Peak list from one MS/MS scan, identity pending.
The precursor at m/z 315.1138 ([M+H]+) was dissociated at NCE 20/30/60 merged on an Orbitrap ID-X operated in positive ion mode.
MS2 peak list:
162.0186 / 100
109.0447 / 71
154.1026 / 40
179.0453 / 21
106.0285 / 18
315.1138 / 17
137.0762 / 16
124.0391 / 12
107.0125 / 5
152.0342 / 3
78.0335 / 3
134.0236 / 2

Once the [M+H]+ adduct is accounted for, M = 315.1138 - 1.0073 = 314.1065 Da.
Even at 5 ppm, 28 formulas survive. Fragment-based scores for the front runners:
C15H17F3N2S +0.2 ppm, 88%
C17H15FN2O3 -0.5 ppm, 100%
C10H15FN8OS -2.7 ppm, 58%
C12H18F4N2OS -3.4 ppm, 88%
C14H16F2N2O4 -4.1 ppm, 100%
Explained-intensity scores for C17H15FN2O3 and C14H16F2N2O4 are indistinguishable; the molecular formula is C17H15FN2O3 (-0.5 ppm, RDBE 11).
Consistent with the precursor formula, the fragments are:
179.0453 C8H7N2O3+, loss of C9H9F
162.0186 C8H4NO3+, loss of C9H12FN
154.1026 C9H13FN+, loss of C8H3NO3
137.0762 C9H10F+, loss of C8H6N2O3
109.0447 C7H6F+, loss of C10H10N2O3; fluorobenzyl
106.0285 C6H4NO+, loss of C11H12FNO2
Annotated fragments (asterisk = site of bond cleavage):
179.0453 *NC(=O)c1cccc2[nH]c(=O)oc12
162.0186 *C(=O)c1cccc2[nH]c(=O)oc12
154.1026 *NCC(C)c1cccc(F)c1
137.0762 *CC(C)c1cccc(F)c1
All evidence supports C17H15FN2O3 with the connectivity CC(CNC(=O)c1cccc2[nH]c(=O)oc12)c1cccc(F)c1.
The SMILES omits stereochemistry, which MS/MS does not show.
